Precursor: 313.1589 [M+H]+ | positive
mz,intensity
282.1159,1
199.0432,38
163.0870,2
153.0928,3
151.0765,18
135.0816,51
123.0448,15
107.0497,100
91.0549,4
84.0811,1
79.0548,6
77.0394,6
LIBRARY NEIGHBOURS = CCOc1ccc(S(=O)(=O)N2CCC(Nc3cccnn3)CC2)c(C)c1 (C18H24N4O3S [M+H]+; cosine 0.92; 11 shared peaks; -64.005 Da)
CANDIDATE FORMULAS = C13H29O4PS (-2.5 ppm), C15H24N2O3S (+2.8 ppm), C14H29ClO3S (-3.1 ppm), C10H25ClN6OS (+5.5 ppm), C15H21FN2O4 (+9.9 ppm); 34 CHNOPSFCl formulas within 10 ppm
FORMULA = C15H24N2O3S
DIAGNOSTIC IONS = 77.0394 = phenyl
SMILES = CCOc1ccc(S(=O)(=O)N2CCCC(NC)C2)c(C)c1
INSTRUMENT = Bruker timsTOF Pro 2
COLLISION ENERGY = 40 eV
CCS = 174.3
